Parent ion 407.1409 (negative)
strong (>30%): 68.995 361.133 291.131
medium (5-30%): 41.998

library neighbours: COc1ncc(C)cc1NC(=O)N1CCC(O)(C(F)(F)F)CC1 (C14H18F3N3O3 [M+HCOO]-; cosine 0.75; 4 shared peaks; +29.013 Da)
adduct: [M+HCOO]-
neutral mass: 362.1429
formula: C14H20F6N2O2
diagnostic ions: 41.998 = cyanate
rdbe: 3
smiles: CC1(C)CC(NC(=O)C(F)(F)F)CC(C)(CNC(=O)C(F)(F)F)C1
instrument: Orbitrap ID-X, MSn scans merged into one pseudo-MS2
collision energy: stepped or merged NCE 15/20/40/60
